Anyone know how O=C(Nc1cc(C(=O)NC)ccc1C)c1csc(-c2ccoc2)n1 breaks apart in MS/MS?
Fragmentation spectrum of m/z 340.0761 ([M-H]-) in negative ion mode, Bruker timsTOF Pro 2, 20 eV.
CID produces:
1) 132.0454;11%
2) 150.0024;11%
3) 189.0669;100%
4) 340.0765;64%
